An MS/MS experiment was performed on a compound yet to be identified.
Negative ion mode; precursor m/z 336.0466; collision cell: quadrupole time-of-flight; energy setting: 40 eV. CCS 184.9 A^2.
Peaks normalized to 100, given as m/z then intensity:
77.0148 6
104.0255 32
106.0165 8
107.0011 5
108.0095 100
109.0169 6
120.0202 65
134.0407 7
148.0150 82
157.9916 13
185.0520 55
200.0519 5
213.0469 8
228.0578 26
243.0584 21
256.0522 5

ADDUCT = [M-H]-
FORMULA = C14H12FN3O4S
SMILES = CNS(=O)(=O)c1cc(-c2nc(Cc3ccc(F)cc3)no2)co1
